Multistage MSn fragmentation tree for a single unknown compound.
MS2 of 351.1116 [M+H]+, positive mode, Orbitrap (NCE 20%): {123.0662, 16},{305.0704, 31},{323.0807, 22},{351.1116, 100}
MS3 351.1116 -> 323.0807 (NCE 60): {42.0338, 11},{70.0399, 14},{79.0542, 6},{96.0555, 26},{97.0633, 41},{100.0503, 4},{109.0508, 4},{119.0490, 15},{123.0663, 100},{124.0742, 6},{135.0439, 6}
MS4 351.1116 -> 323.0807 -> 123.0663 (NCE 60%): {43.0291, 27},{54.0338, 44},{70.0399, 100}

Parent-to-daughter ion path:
C15H19N4O4S+ -(C2H4)-> C13H15N4O4S+ -(C8H8O4S)-> C5H7N4+
- Which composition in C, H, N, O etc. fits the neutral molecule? C15H18N4O4S
- Structural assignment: CCOC(=O)c1cc(S(=O)(=O)N2CCn3cnnc3C2)ccc1C
- What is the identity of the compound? ethyl 2-methyl-5-{5H,6H,7H,8H-[1,2,4]triazolo[4,3-a]pyrazine-7-sulfonyl}benzoate
